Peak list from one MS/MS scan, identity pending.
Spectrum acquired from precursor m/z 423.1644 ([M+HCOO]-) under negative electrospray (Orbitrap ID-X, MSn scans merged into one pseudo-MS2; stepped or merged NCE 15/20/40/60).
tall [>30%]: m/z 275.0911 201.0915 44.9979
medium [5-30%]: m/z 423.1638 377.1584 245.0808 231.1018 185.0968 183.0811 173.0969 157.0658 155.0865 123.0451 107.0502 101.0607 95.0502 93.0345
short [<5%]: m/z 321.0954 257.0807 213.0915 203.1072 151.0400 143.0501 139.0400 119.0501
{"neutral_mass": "378.1679", "precursor_ion": "C21H27O9-", "fragments": "377.1584 C20H25O7-, 275.0911 C15H15O5-, 245.0808 C14H13O4-, 231.1018 C14H15O3-, 201.0915 C13H13O2-, 185.0968 C13H13O-, 101.0607 C5H9O2-, 44.9979 CHO2-", "neutral_losses": "CH2O2 (formic acid from the adduct) to 377.1584", "formula": "C20H26O7", "rdbe": "8", "class": "Terpene lactones", "np_class": "Terpenoids > Sesquiterpenoids", "groups": "ester, lactone, aldehyde, alcohol", "smiles": "C=C1C(=O)OC2C=C(CO)CCC=C(C=O)C(O)C(OC(=O)C(C)CC)C12", "reported_from": "Lecocarpus pinnatifidus, Acanthospermum hispidum"}
